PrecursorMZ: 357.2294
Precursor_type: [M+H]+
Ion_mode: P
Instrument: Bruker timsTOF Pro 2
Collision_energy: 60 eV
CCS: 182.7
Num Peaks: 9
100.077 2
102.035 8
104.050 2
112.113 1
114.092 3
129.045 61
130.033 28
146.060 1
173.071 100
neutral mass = 356.2212
fragments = 173.071 C10H9N2O+, 129.045 C8H5N2+
formula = C20H28N4O2
groups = tertiary amine; benzene ring; piperidine; morpholine; pyrimidine
smiles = O=c1c2ccccc2ncn1CCN1CCCCC1CN1CCOCC1
